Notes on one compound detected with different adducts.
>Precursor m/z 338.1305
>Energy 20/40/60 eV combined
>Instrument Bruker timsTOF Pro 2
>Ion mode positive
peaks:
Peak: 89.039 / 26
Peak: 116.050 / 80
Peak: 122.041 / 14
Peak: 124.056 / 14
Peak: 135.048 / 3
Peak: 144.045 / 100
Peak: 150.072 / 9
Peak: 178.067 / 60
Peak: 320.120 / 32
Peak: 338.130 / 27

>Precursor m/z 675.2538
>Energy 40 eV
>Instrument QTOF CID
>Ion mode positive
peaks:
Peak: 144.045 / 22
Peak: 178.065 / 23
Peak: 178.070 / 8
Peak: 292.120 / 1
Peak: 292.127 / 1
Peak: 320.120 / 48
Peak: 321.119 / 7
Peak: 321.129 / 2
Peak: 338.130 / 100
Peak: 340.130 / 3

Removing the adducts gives 337.1232 from 338.1305 as [M+H]+; 337.1233 from 675.2538 as [2M+H]+.
formula: C19H16FN3O2
fragments: from the [M+H]+ precursor, 320.120 C19H15FN3O+; 178.067 C10H9FNO+; 144.045 C9H6NO+; 116.050 C8H6N+; 89.039 C7H5+
smiles: N#CCc1cccc(C(=O)NC2CCN(c3ccccc3F)C2=O)c1
